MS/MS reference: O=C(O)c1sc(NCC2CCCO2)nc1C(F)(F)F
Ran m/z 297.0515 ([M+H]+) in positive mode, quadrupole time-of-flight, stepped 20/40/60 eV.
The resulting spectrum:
85.0653(7.8) "C5H9O+"; 101.9812(5.4); 128.9923(4.3); 144.9871(3.4); 156.9871(5.7); 172.9822(8.8); 184.9820(8.9) "C6H2FN2O2S+"; 212.9947(24.3) "C5H4F3N2O2S+"; 224.9946(16.3) "C6H4F3N2O2S+"; 279.0410(4.9) "C10H10F3N2O2S+"; 297.0526(100.0) "C10H12F3N2O3S+"
Ion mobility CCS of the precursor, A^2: 154.4
